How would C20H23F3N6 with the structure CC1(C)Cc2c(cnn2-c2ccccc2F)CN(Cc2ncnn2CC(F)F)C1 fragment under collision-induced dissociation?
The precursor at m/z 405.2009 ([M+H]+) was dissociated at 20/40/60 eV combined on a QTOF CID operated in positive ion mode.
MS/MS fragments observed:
#m/z,RA,ion
108.082,0.028,
162.072,0.048,
189.083,0.210,C11H10FN2+
201.083,0.043,C12H10FN2+
202.100,0.054,
203.099,0.042,C12H12FN2+
213.082,0.040,C13H10FN2+
214.090,0.066,
229.114,0.724,C14H14FN2+
243.129,0.052,C15H16FN2+
272.156,1.000,C16H19FN3+
405.202,0.378,C20H24F3N6+
